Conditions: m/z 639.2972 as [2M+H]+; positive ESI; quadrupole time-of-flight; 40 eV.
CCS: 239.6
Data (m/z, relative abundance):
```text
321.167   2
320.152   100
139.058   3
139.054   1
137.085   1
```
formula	C15H18FN5O2
smiles	n1nc2n(c1C)CC(C(=O)NCc1cc(F)ccc1OC)NC2
